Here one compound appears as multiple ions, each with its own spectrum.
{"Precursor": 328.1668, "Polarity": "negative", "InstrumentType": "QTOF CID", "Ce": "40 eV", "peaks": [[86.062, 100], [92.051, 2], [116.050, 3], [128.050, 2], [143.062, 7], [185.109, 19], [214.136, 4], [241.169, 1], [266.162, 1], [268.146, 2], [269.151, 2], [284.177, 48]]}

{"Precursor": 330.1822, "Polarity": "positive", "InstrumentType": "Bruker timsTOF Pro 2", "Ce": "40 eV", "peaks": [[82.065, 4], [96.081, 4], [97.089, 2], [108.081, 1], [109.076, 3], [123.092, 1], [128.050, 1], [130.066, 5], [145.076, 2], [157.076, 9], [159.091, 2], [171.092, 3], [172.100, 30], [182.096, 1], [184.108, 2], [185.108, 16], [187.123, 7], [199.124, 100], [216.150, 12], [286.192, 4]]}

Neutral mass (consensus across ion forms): 329.1741 from 328.1668 as [M-H]-; 329.1749 from 330.1822 as [M+H]+
Question: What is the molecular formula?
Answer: C18H23N3O3
Question: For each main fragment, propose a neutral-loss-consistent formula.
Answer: from the [M+H]+ precursor, 216.150 C13H18N3+; 199.124 C13H15N2+; 185.108 C12H13N2+; 172.100 C11H12N2+; 157.076 C10H9N2+
Question: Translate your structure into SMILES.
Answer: CC(C)c1nn(-c2ccccc2)cc1CNC(=O)C(C)(C)C(=O)O
Question: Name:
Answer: 2,2-dimethyl-2-({[1-phenyl-3-(propan-2-yl)-1H-pyrazol-4-yl]methyl}carbamoyl)acetic acid
